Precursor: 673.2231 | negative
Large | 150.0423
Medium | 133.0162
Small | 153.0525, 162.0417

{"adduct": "[2M-H]-", "neutral_mass": "337.1150", "formula": "C15H14F3N5O", "precursor_ion": "C30H27F6N10O2-", "name": "6-({2-[4-(trifluoromethyl)phenyl]propyl}amino)-1H,4H,7H-pyrazolo[3,4-d]pyrimidin-4-one", "smiles": "CC(CNc1nc(=O)c2cn[nH]c2[nH]1)c1ccc(C(F)(F)F)cc1", "instrument": "Bruker timsTOF Pro 2", "collision_energy": "60 eV", "ccs": "250.4"}
